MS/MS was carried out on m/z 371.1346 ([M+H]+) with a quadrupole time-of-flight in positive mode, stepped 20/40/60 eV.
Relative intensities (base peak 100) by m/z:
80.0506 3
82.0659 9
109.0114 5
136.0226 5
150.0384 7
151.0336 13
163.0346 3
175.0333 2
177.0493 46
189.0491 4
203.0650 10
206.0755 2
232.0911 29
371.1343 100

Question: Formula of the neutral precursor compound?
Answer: C19H19FN4OS
Question: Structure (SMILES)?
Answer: O=C(CN1CCN(c2nc3ccccc3s2)CC1)Nc1ccc(F)cc1
Question: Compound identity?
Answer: 2-[4-(1,3-benzothiazol-2-yl)piperazin-1-yl]-N-(4-fluorophenyl)acetamide
